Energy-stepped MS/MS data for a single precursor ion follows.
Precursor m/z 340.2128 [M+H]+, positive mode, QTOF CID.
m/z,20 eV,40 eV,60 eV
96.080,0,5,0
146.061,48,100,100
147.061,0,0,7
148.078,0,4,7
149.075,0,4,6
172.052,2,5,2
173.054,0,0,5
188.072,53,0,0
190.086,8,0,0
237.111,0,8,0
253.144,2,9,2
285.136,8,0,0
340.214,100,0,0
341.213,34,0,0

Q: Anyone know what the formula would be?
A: C19H25N5O
Q: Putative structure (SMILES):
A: COCCN1CCC(Nc2nc(-c3cccnc3)nc3c2CCC3)C1
Q: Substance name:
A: 1-(2-methoxyethyl)-N-[2-(pyridin-3-yl)-5H,6H,7H-cyclopenta[d]pyrimidin-4-yl]pyrrolidin-3-amine
